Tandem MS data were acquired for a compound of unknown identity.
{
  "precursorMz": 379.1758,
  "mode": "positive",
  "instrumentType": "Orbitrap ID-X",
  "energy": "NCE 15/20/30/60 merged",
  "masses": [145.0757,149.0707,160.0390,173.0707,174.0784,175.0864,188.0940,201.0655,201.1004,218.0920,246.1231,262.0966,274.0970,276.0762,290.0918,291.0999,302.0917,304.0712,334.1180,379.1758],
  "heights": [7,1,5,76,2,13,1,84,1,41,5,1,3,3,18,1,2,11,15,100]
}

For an [M+H]+ ion, the uncharged species has mass 379.1758 - 1.0073 = 378.1685 Da.
45 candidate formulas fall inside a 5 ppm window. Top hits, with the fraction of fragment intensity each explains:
C16H23ClN8O +0.5 ppm, 88%
C15H23N8O2P +1.0 ppm, 91%
C21H22N4O3 -1.8 ppm, 95%
C14H19FN10O2 +2.3 ppm, 91%
Fragment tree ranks C21H22N4O3 first (-1.8 ppm, RDBE 13).
Fragment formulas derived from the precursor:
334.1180 C19H16N3O3+, loss of C2H7N
274.0970 C17H12N3O+, loss of C4H11NO2
246.1231 C13H16N3O2+, loss of C8H7NO
218.0920 C11H12N3O2+, loss of C10H11NO
201.0655 C11H9N2O2+, loss of C10H14N2O
173.0707 C10H9N2O+, loss of C11H14N2O2
145.0757 C9H9N2+, loss of C12H14N2O3
Answer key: Finerenone (C21H22N4O3); SMILES CCOc1ncc(C)c2c1C(c1ccc(C#N)cc1OC)C(C(N)=O)=C(C)N2
